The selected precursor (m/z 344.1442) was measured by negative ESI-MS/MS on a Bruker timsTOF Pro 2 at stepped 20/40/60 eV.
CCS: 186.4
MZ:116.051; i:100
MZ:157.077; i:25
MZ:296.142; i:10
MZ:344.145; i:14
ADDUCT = [M-H]-
FORMULA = C18H23N3O2S
PRECURSOR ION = C18H22N3O2S-
FRAGMENTS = 296.142 C17H18N3O2-, 157.077 C10H9N2-
SMILES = CSC1(CNC(=O)c2cc(C)n(-c3ccccc3)n2)CCOCC1
